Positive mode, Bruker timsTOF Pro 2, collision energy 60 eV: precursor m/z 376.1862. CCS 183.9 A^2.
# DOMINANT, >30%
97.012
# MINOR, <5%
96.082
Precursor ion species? [M+H]+
Suggest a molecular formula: C20H26FN3OS
What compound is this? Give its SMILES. O=C(NCCc1cccc(F)c1)NCC1CCN(Cc2cccs2)CC1
